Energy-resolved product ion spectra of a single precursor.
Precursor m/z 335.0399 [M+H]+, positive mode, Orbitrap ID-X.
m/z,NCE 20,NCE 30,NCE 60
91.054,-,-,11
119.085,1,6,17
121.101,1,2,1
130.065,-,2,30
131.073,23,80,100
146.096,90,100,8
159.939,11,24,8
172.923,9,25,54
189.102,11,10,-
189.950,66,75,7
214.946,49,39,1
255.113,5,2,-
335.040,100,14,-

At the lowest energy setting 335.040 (C15H16BrN2O2+) is the base peak; at the highest, 131.073 (C9H9N+) is.
fragments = 214.946 C6H4BrN2O2+, 189.950 C5H5BrNO2+, 189.102 C11H13N2O+, 172.923 C5H2BrO2+, 159.939 C4H3BrNO+, 146.096 C10H12N+, 131.073 C9H9N+, 130.065 C9H8N+
formula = C15H15BrN2O2
smiles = Cc1cc(C)c(C=NNC(=O)c2ccc(Br)o2)c(C)c1
